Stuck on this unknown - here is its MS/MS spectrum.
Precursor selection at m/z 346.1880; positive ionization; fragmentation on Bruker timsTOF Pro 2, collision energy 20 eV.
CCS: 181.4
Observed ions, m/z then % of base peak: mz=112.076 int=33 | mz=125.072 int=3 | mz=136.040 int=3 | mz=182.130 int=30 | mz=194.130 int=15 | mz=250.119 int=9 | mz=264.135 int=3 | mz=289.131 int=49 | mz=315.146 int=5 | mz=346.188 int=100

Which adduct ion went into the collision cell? [M+H]+
Deduce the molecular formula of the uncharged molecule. C17H23N5O3
Which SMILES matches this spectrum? COc1ncccc1C(=O)NCC1OCCN(C)C1c1cncn1C
